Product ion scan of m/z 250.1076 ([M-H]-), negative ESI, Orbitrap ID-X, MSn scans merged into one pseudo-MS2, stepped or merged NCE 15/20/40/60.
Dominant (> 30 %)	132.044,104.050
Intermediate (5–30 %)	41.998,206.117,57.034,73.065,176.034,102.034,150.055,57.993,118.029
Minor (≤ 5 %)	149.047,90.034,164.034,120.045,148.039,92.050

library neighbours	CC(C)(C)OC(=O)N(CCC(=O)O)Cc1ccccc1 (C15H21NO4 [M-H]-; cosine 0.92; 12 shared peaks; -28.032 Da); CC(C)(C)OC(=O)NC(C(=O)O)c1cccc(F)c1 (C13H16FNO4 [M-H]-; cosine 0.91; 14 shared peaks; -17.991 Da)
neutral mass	251.1158
candidate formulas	C8H18ClN5O2 (-0.1 ppm), C7H18N5O3P (+0.6 ppm), C14H18FNS (+1.9 ppm), C11H19F2NOS (-2.6 ppm), C13H17NO4 (-3.5 ppm)
formula	C13H17NO4
groups	carboxylic acid; carbamate; benzene ring
smiles	CC(C)(C)OC(=O)NC(C(=O)O)c1ccccc1
name	Boc-Phg-OH
